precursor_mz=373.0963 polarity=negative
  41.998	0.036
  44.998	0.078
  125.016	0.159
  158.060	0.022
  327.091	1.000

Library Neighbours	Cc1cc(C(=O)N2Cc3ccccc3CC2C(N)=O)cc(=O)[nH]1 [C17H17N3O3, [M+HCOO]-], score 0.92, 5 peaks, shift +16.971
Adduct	[M+HCOO]-
Neutral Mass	328.0979
Formula	C18H17ClN2O2
Fragments	327.091 C18H16ClN2O2-, 125.016 C7H6Cl-, 41.998 CNO-
Neutral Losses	CH2O2 (formic acid from the adduct) to 327.091
Smiles	Clc1ccc(CC(=O)NC2CC(=O)N(c3ccccc3)C2)cc1
Instrument	Orbitrap ID-X
Collision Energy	NCE 20
